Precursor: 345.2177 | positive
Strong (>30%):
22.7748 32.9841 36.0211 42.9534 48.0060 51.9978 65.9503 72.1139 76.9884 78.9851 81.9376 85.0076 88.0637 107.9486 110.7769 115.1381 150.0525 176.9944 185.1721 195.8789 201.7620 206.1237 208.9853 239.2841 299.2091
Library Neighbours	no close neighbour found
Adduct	[M+H]+
Candidate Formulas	C20H28N2O3 (+1.3 ppm), C10H26F2N8O3 (+2.4 ppm), C16H32F3O2P (+3.6 ppm), C18H25FN6 (-6.0 ppm), C12H29FN4O6 (+9.6 ppm); 27 CHNOPSFCl formulas within 10 ppm
Formula	C20H28N2O3
Precursor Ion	C20H29N2O3+
Fragments	299.2091 C19H27N2O+; 150.0525 C8H8NO2+; 88.0637 C3H8N2O+
Smiles	O=C(CN1CCCC1C(=O)O)NCC1(c2ccccc2)CCCCC1
Name	(2R)-1-({[(1-phenylcyclohexyl)methyl]carbamoyl}methyl)pyrrolidine-2-carboxylic acid
Instrument	Bruker timsTOF Pro 2
Collision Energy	20 eV
Ccs	271.0
